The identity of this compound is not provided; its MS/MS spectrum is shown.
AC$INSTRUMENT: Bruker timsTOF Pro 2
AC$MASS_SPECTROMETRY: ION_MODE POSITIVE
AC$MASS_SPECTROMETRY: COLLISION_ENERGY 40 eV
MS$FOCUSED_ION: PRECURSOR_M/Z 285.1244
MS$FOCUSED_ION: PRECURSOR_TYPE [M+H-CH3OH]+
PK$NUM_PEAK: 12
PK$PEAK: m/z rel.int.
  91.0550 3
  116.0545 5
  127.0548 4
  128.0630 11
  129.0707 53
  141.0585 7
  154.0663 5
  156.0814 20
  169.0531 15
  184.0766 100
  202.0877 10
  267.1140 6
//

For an [M+H-CH3OH]+ ion, the uncharged species has mass 285.1244 + 31.0189 = 316.1433 Da.
Note: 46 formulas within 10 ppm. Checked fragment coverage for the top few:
C8H22FN6O4P +2.9 ppm, 90%
C17H20N2O4 +3.3 ppm, 98%
C11H21N6O3P +6.5 ppm, 98%
C10H17FN8O3 +8.1 ppm, 98%
Fragment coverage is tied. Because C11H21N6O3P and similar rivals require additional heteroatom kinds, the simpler C17H20N2O4 is chosen (+3.3 ppm; RDBE 9).
Fragment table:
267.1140 C16H15N2O2+, loss of water (H2O)
184.0766 C12H10NO+, loss of C4H7NO2
169.0531 C11H7NO+, loss of C5H10NO2
156.0814 C11H10N+, loss of C5H7NO3
154.0663 C11H8N+, loss of C5H9NO3
141.0585 C10H7N+, loss of C6H10NO3
91.0550 C7H7+, loss of C9H10N2O3
Substructures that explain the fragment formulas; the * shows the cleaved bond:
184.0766 *c1ccc(Oc2cccc(C)c2)cn1
169.0531 *c1cccc(Oc2ccc(*)nc2)c1
91.0550 *c1cccc(C)c1
Confirmed: O(C)C(CNC(=O)c1ccc(Oc2cccc(C)c2)cn1)OC (C17H20N2O4).
